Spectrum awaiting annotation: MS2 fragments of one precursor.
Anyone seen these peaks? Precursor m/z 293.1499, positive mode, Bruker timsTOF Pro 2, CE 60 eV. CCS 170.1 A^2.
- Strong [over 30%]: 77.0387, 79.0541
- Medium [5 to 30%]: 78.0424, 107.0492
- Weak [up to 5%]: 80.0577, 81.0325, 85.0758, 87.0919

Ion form [M+H]+; neutral M computed as 293.1499 - 1.0073 = 292.1426.
Even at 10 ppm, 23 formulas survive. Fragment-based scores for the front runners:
C15H20N2O4 +1.1 ppm, 98%
C8H20N8O2S -1.3 ppm, 98%
C9H21N6O3P +4.6 ppm, 98%
C8H17FN8O3 +6.4 ppm, 98%
C13H19F3N2O2 +9.5 ppm, 98%
Result: C15H20N2O4 (+1.1 ppm, RDBE 7). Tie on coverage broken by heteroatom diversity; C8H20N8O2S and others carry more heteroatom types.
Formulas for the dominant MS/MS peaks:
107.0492 C7H7O+, loss of C8H14N2O3
87.0919 C4H11N2+, loss of C11H10O4
81.0325 C5H5O+, loss of C10H16N2O3
79.0541 C6H7+, loss of C9H14N2O4
77.0387 C6H5+, loss of C9H16N2O4
Give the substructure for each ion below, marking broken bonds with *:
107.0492 *C1CC1c1ccco1
87.0919 *N1CCN(*)CC1
81.0325 *C(*)c1ccco1
All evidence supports C15H20N2O4 with the connectivity CCOC(=O)N1CCN(C(=O)C2CC2c2ccco2)CC1.
